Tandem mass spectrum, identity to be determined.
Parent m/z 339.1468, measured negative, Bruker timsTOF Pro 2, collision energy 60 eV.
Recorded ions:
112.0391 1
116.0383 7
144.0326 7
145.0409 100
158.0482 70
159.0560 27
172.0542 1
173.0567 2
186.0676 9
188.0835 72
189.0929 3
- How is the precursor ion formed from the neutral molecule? [M-H]-
- Write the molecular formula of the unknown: C18H20N4O3
- Canonical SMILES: CN(Cc1nc2ccccc2c(=O)[nH]1)C(=O)C1CC(=O)N(C2CC2)C1
